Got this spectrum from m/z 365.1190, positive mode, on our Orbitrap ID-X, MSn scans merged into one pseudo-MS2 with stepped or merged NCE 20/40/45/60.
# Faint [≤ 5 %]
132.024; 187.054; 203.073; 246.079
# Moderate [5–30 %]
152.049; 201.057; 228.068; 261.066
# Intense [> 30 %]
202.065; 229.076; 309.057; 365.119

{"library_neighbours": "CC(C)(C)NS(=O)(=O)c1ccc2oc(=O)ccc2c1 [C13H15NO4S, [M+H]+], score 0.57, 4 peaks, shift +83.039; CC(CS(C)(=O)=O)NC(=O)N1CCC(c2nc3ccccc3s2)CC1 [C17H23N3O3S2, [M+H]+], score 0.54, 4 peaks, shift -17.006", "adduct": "[M+H]+", "neutral_mass": "364.1118", "candidate_formulas": "C15H17FN6O2S (-0.1 ppm), C10H20F3N4O5P (-1.7 ppm), C12H18F2N6O3S (-3.3 ppm), C11H25O11P (-4.7 ppm); 61 CHNOPSFCl formulas within 5 ppm", "formula": "C15H17FN6O2S", "fragments": "309.057 C11H10FN6O2S+, 228.068 C11H7FN5+", "class": "Organoheterocyclic compounds > Pyridines and derivatives > Bipyridines and oligopyridines", "smiles": "CC(C)(C)NS(=O)(=O)c1cncc(-c2cc(F)c3nc(N)nn3c2)c1"}
